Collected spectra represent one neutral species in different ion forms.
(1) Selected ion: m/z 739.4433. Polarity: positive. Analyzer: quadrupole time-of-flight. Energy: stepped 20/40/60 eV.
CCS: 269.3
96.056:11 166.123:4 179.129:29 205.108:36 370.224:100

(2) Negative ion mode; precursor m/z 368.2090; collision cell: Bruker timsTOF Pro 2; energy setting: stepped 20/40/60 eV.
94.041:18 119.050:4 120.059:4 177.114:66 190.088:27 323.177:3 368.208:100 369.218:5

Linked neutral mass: 369.2180 from 739.4433 as [2M+H]+; 369.2163 from 368.2090 as [M-H]-
What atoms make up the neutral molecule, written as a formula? C20H27N5O2
Fragment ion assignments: from the [M-H]- precursor, 190.088 C11H12NO2-; 177.114 C9H13N4-; 120.059 C6H6N3-; 119.050 C8H7O-; 94.041 C4H4N3-
Translate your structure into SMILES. c1cnnc(NC2CCN(C(=O)NC(C)CCc3ccc(O)cc3)CC2)c1
Title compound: N-[4-(4-hydroxyphenyl)butan-2-yl]-4-[(pyridazin-3-yl)amino]piperidine-1-carboxamide
